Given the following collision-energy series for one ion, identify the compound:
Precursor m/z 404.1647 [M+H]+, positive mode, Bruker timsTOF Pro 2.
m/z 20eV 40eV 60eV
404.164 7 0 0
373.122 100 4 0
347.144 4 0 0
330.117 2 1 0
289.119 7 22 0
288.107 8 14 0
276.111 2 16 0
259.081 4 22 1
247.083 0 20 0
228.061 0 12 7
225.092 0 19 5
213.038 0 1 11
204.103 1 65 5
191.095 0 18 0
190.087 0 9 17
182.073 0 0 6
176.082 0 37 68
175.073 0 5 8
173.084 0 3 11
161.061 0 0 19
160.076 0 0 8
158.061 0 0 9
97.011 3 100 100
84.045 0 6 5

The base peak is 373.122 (C19H21N2O4S+) when the collision energy is low and 97.011 (C5H5S+) when it is high.
Q: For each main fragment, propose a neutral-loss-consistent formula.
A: 373.122 C19H21N2O4S+, 289.119 C15H17N2O4+, 288.107 C16H18NO2S+, 259.081 C15H15O2S+, 213.038 C13H9OS+, 204.103 C12H14NO2+, 191.095 C11H13NO2+, 190.087 C11H12NO2+
Q: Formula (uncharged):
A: C20H25N3O4S
Q: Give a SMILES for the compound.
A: c1ccsc1C1c2cc(OC)c(OC)cc2CCN1CCC(=O)NC(=O)NC
